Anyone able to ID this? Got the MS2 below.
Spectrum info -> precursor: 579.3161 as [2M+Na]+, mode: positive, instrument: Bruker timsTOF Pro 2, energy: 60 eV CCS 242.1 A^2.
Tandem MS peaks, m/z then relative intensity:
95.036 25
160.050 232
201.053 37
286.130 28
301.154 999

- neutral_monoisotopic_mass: 278.1630
- Which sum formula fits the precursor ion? C30H44N4NaO6+
- Assign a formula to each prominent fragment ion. 201.053 C10H10NaO3+
- Which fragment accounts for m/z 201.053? C10H10NaO3+
- Formula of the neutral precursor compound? C15H22N2O3
- Rings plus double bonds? 6
- Detected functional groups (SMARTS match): amide, methoxy, secondary amine, benzene ring
- Structure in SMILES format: COc1cc(C)ccc1OCC(=O)N1CCCNCC1
